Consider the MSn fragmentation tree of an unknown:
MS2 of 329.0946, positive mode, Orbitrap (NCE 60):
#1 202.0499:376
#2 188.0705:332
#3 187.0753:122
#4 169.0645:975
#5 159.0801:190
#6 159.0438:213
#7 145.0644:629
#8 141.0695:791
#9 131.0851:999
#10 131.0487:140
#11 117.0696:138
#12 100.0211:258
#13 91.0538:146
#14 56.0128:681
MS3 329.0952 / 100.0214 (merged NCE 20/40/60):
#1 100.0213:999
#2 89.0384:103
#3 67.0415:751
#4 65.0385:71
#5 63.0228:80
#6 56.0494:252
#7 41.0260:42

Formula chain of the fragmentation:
C17H17N2O3S+, minus C13H11NO3 gives C4H6NS+
{"adduct": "[M+H]+", "formula": "C17H16N2O3S", "smiles": "O=C1OC2(CCN(C(=O)Nc3cccs3)CC2)c2ccccc21"}
